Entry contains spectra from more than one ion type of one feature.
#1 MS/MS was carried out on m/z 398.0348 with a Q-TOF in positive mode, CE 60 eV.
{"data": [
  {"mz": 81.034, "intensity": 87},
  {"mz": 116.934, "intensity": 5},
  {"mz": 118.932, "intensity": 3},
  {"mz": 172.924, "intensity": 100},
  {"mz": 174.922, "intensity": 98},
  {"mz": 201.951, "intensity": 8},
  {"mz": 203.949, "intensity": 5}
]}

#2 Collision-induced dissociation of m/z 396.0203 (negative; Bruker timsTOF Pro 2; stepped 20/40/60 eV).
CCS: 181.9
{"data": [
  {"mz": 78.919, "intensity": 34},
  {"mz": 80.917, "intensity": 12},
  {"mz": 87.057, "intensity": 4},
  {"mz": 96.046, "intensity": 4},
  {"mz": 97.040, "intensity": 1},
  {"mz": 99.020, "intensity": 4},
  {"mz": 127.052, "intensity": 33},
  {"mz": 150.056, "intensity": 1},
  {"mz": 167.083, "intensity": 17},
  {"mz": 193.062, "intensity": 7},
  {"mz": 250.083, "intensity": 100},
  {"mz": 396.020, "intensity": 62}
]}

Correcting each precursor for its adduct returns 397.0275 from 398.0348 as [M+H]+, 397.0276 from 396.0203 as [M-H]-.
formula	C15H16BrN3O5
fragments	from the [M+H]+ precursor, 201.951 C6H5BrNO2+, 172.924 C5H2BrO2+, 116.934 C3H2Br+, 81.034 C5H5O+
smiles	CC(NC(=O)CNC(=O)c1ccc(Br)o1)C(=O)NCc1ccco1
